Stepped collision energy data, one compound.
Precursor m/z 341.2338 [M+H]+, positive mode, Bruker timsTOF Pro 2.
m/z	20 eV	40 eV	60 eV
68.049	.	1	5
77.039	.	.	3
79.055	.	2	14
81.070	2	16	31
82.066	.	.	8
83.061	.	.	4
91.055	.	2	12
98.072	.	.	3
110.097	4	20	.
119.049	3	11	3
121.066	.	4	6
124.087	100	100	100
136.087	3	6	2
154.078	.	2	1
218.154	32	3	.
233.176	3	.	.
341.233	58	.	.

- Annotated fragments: 218.154 C14H20NO+; 124.087 C6H10N3+; 119.049 C8H7O+; 110.097 C7H12N+; 91.055 C7H7+; 81.070 C6H9+; 79.055 C6H7+
- Provide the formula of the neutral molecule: C20H28N4O
- Tentative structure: N(Cc1nnc(C2CC2)n1C)C1CCCCC1Oc1cccc(C)c1
